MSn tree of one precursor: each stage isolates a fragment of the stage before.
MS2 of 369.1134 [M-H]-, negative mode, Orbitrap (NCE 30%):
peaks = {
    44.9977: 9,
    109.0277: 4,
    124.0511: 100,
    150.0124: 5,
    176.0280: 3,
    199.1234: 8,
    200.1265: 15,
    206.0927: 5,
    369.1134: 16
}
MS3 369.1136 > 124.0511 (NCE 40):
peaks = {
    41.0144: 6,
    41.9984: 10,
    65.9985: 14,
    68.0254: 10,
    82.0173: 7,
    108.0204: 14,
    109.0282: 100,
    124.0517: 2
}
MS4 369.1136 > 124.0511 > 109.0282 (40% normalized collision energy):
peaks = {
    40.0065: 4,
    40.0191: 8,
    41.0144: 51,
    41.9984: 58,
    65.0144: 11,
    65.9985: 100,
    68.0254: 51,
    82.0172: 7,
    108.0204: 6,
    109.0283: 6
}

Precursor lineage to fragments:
C17H17N6O2S- -(C12H11N3OS)-> C5H6N3O- -(CH3)-> C4H3N3O-
Write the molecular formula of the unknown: C17H18N6O2S. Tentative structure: COc1cc(NC(=O)C2CCCN(c3ncnc4sccc34)C2)ncn1.
